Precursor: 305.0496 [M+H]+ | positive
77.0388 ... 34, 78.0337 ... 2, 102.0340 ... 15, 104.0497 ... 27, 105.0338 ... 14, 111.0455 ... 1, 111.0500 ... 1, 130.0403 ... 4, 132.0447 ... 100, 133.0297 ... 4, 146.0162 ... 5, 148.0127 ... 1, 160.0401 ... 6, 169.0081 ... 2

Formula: C15H10ClFN2O2
Rdbe: 11
Groups: amide; benzene ring; aryl fluoride; aryl chloride
Smiles: O=C(Cc1noc2ccccc12)Nc1ccc(Cl)c(F)c1
Instrument: Bruker timsTOF Pro 2
Collision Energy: 40 eV
Ccs: 168.2
